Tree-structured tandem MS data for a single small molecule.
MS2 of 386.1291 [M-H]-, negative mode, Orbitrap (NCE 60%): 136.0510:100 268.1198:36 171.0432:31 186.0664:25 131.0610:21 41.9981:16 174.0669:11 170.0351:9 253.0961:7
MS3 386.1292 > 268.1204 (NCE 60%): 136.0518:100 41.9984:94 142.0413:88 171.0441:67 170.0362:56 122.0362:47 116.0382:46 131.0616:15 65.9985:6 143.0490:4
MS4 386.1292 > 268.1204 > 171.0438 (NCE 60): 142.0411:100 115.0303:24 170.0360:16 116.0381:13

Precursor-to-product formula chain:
C18H20N5O3S- -(C4H6O2S)-> C14H14N5O-
Provide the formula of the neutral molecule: C18H21N5O3S. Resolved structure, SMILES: c12ccc(C(=O)Nc3c(C)nn(C4CCS(=O)(=O)C4)c3C)cc1ncn2C.
